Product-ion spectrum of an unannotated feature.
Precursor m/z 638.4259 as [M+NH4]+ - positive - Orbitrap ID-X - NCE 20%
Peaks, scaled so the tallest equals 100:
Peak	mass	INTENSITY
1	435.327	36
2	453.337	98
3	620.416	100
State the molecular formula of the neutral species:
C35H56O9
Structure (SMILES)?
CC1CC2OC3(OC2C(C)(C)O)C1C1(C)CCC24CC25CCC(OC2OCC(O)C(O)C2O)C(C)(C)C5CCC4C1(C)C3O
What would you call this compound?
Cimigenol 3-O-beta-D-xylopyranoside
Taxonomic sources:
Actaea racemosa, Actaea cimicifuga, Actaea elata, Actaea japonica and 5 more
